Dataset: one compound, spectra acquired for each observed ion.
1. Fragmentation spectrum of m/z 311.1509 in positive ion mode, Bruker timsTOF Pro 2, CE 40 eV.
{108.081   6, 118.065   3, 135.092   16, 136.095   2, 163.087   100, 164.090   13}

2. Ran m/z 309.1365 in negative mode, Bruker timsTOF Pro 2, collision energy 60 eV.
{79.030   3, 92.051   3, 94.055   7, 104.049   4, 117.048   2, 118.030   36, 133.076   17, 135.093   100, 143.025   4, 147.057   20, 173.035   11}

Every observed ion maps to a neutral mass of 310.1436 from 311.1509 as [M+H]+; 310.1438 from 309.1365 as [M-H]-.
Composition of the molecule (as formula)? C17H18N4O2
Key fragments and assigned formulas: from the [M+H]+ precursor, 163.087 C9H11N2O+, 135.092 C8H11N2+, 118.065 C8H8N+
What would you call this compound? N-(3-oxo-2,3-dihydro-1H-isoindol-5-yl)-1H,4H,5H,6H,7H,8H-cyclohepta[c]pyrazole-3-carboxamide
Structural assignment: O=C1NCc2ccc(NC(=O)c3n[nH]c4c3CCCCC4)cc21
